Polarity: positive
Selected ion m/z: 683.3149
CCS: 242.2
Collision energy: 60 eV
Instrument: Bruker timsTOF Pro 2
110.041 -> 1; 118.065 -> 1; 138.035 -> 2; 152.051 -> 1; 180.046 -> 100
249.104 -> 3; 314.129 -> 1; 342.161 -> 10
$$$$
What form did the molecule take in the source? [2M+H]+. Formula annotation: C19H20FN3O2. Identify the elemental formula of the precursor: C38H41F2N6O4+. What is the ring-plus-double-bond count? 11. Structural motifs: amide; aniline nitrogen; benzene ring; pyrrolidine; aryl fluoride. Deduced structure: C1CN(C(=O)c2ccc(F)c(NC(C)=O)c2)CC1Nc1ccccc1.
